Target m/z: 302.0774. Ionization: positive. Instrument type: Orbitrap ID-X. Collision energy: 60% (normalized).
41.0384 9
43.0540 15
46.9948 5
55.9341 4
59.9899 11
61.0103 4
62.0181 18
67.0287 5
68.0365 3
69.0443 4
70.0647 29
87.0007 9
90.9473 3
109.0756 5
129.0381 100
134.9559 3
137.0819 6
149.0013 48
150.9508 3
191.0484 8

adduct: [M+H]+
neutral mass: 301.0697
formula: C12H13F2N3O2S
smiles: CC(C)n1cnc(S(=O)(=O)Nc2ccc(F)c(F)c2)c1
